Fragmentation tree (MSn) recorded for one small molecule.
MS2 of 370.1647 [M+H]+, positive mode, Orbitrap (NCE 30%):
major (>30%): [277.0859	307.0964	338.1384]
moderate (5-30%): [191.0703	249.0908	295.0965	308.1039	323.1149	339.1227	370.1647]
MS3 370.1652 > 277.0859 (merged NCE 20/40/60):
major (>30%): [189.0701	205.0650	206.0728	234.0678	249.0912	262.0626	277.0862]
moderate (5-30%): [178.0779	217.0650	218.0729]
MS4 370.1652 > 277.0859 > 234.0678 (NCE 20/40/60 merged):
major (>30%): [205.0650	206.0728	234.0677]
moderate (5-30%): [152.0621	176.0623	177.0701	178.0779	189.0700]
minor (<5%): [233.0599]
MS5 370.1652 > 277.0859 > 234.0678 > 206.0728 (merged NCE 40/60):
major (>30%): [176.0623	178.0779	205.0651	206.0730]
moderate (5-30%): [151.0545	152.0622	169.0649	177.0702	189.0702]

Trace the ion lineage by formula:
C21H24NO5+ -(C3H11NO2)-> C18H13O3+ -(C2H3O)-> C16H10O2+ -(CO)-> C15H10O+
formula: C21H23NO5
smiles: COc1cc2c(cc1O)C1(OC)Cc3ccc4c(c3C1N(C)CC2)OCO4
name: Fumaritridine
reported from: Fumaria rostellata
